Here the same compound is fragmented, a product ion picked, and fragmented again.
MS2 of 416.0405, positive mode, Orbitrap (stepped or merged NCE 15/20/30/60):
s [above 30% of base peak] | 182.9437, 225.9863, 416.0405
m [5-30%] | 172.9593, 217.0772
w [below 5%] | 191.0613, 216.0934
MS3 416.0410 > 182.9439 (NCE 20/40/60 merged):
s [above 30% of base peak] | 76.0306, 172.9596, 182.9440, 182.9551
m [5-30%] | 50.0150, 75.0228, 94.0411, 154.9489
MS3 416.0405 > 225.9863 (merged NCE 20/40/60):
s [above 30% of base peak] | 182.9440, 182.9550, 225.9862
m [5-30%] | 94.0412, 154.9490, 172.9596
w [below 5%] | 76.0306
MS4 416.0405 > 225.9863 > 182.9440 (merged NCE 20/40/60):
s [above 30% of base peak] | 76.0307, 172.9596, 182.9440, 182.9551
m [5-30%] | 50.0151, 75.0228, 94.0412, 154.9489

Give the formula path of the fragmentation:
C19H16BrFN3O2+ -(C12H12FN3O)-> C7H4BrO+
C19H16BrFN3O2+ -(C10H7FN2O)-> C9H9BrNO+ -(C2H5N)-> C7H4BrO+
ADDUCT	[M+H]+
FORMULA	C19H15BrFN3O2
SMILES	O=C(NCCn1nc(-c2ccc(F)cc2)ccc1=O)c1cccc(Br)c1
